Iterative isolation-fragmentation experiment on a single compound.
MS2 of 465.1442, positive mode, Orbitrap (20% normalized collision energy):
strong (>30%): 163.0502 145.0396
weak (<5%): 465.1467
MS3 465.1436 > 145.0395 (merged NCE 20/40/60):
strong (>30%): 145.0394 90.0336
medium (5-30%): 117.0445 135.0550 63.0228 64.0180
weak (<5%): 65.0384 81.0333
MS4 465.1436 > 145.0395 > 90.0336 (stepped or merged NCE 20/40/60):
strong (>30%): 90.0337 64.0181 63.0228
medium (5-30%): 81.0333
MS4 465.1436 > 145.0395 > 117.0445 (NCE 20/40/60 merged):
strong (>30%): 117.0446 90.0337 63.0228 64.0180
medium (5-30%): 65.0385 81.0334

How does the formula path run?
C23H22ClN6O3+ -(C15H17ClN4O2)-> C8H5N2O+ -(C2HNO)-> C6H4N+
C23H22ClN6O3+ -(C15H17ClN4O2)-> C8H5N2O+ -(CO)-> C7H5N2+
What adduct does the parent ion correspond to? [M+H]+
Write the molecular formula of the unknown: C23H21ClN6O3
Structure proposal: COCCOc1nc(-c2ccc(Cl)nc2)nc2c1CN(C(=O)c1ncn3ccccc13)CC2
Give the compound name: THPP-1
